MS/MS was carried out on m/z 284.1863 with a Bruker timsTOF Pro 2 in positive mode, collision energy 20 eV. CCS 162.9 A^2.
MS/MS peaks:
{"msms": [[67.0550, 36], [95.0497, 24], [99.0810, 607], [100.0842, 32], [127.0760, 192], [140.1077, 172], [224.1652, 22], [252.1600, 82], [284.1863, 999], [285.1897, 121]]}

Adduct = [M+H]+
Neutral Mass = 283.1784
Fragments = 140.1077 C8H14NO+; 127.0760 C7H11O2+; 99.0810 C6H11O+
Formula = C15H25NO4
Rdbe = 4
Smiles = COCC1(C(=O)N2CCCC(CCC(=O)O)C2)CCC1
Name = 3-{1-[1-(methoxymethyl)cyclobutanecarbonyl]piperidin-3-yl}propanoic acid
